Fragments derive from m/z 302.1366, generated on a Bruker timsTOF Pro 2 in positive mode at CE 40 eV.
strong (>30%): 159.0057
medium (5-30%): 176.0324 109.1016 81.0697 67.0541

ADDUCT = [M+H]+
NEUTRAL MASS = 301.1290
PRECURSOR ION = C15H19F3NO2+
FRAGMENTS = 176.0324 C7H5F3NO+, 159.0057 C7H2F3O+, 109.1016 C8H13+, 81.0697 C6H9+, 67.0541 C5H7+
FORMULA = C15H18F3NO2
RDBE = 6
GROUPS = amide; alcohol; benzene ring; aryl fluoride
SMILES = CC1(CNC(=O)c2c(F)cc(F)cc2F)CCCCC1O
